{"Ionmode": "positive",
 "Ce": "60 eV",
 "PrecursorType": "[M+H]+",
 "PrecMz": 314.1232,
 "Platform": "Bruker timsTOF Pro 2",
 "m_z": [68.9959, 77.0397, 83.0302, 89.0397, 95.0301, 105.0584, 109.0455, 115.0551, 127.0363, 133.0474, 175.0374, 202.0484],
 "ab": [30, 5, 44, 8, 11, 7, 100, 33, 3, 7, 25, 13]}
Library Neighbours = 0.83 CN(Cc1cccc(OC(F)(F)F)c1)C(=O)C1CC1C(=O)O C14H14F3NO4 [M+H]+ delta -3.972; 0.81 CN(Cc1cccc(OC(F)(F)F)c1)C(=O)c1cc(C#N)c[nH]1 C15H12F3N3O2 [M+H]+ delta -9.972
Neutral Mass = 313.1150
Formula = C13H14F3N5O
Precursor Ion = C13H15F3N5O+
Fragments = 202.0484 C9H7F3NO+; 175.0374 C8H6F3O+; 68.9959 CF3+
Smiles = Cn1nnnc1CNC1(c2cccc(OC(F)(F)F)c2)CC1
